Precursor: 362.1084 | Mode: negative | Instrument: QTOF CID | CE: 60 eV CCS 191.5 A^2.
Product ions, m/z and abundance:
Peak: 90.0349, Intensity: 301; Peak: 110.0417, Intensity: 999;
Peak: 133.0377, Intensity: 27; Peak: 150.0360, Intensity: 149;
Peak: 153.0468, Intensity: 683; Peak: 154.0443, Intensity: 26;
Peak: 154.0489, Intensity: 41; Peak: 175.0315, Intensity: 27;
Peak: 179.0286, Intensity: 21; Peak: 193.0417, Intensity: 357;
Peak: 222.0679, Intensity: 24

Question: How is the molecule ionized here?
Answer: [M-H]-
Question: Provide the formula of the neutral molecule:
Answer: C18H19ClFN3O2
Question: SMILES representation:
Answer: CCN(CC(=O)Nc1ccc(F)c(C(N)=O)c1)Cc1ccc(Cl)cc1
